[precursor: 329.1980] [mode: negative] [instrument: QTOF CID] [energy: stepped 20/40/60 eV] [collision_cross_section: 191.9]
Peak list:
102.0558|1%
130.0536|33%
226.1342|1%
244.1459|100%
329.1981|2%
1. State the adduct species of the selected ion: [M-H]-
2. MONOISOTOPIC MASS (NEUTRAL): 330.2056
3. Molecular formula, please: C18H26N4O2
4. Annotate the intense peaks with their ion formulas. 244.1459 C14H18N3O-, 130.0536 C8H6N2-
5. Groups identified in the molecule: tertiary amine, carbamate, benzene ring, piperidine, pyrazole
6. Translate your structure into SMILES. CC(C)NC(=O)OCC1CCCCN1Cc1ccc2cn[nH]c2c1
